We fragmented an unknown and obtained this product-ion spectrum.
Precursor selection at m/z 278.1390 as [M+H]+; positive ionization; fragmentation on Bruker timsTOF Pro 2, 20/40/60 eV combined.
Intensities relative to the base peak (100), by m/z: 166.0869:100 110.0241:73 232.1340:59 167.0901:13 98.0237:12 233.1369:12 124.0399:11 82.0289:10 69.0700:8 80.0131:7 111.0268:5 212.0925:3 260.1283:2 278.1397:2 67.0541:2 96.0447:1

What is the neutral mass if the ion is [M+H]+? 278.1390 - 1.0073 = 277.1317 Da.
Candidate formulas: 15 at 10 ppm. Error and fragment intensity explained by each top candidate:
C15H19NO4 +1.1 ppm, 90%
C9H20N5O3P +4.9 ppm, 71%
C8H16FN7O3 +6.7 ppm, 74%
C13H18F3NO2 +10.0 ppm, 70%
Most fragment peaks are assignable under C15H19NO4, so it is kept (+1.1 ppm, RDBE 7).
How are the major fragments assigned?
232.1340 C14H18NO2+, loss of formic acid (or H2O + CO) (CH2O2)
166.0869 C9H12NO2+, loss of C6H8O2
124.0399 C6H6NO2+, loss of C9H14O2
110.0241 C5H4NO2+, loss of C10H16O2
98.0237 C4H4NO2+, loss of C11H16O2
Portions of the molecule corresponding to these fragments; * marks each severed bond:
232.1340 *C(CC(C)C)N1C(=O)C2C3C=CC(C3)C2C1=O
Result: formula C15H19NO4, SMILES O=C1C2C3C=CC(C3)C2C(=O)N1C(CC(C)C)C(=O)O
